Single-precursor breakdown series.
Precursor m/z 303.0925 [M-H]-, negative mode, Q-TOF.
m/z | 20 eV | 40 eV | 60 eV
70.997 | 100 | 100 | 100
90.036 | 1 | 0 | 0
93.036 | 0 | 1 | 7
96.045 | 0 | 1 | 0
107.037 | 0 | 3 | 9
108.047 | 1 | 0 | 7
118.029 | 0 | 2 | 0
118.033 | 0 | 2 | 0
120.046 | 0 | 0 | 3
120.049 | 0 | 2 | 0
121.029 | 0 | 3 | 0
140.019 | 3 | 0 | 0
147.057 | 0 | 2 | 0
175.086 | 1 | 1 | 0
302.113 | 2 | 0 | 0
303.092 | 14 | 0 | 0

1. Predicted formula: C14H16N4O2S
2. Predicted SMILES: O=C(c1snnc1C)N1CCN(c2ccccc2O)CC1
